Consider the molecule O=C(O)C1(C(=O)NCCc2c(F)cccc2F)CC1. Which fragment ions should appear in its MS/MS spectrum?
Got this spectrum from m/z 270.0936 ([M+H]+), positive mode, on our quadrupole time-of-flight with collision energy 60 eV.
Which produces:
74.0158 : 4, 75.0234 : 17, 95.0135 : 4, 95.0297 : 4, 101.0392 : 100, 121.0454 : 33, 141.0521 : 13
